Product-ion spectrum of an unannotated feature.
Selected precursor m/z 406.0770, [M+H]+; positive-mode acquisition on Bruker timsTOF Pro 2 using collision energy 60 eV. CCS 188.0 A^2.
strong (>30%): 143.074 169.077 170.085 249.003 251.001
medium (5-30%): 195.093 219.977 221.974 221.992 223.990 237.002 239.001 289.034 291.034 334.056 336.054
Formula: C18H20BrN3O3
Smiles: CCOC(=O)c1cnc2c(C)cc(Br)cc2c1N1CCC(C(N)=O)C1
Name: ethyl 6-bromo-4-(3-carbamoylpyrrolidin-1-yl)-8-methylquinoline-3-carboxylate
